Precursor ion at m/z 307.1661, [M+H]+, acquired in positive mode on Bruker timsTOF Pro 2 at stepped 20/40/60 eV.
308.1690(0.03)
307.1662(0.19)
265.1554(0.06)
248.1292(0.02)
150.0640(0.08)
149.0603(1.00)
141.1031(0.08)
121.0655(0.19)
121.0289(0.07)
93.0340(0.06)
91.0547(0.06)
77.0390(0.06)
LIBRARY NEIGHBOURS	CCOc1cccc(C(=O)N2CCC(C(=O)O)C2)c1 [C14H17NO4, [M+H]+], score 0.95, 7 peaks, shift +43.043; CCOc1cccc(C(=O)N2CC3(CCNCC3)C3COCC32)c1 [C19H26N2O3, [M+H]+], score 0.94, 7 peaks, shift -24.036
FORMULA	C16H22N2O4
FRAGMENTS	149.0603 C9H9O2+, 141.1031 C7H13N2O+, 121.0655 C8H9O+, 121.0289 C7H5O2+, 77.0390 C6H5+
SMILES	CCOc1cccc(C(=O)N2CCOC(CNC(C)=O)C2)c1
